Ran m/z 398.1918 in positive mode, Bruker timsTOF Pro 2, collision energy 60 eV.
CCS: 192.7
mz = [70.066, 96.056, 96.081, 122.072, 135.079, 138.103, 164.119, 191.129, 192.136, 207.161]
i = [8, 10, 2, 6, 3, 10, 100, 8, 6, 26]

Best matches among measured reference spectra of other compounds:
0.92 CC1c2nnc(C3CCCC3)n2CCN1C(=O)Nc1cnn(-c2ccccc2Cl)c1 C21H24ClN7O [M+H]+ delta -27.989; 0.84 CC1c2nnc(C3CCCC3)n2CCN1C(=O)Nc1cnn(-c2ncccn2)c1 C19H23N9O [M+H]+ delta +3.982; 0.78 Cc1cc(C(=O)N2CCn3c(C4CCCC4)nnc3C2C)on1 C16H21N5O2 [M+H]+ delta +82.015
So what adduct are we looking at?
[M+H]+
Elemental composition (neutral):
C17H22F3N7O
Candidate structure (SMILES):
CC1c2nnc(C3CCCC3)n2CCN1C(=O)Nc1cnn(CC(F)(F)F)c1
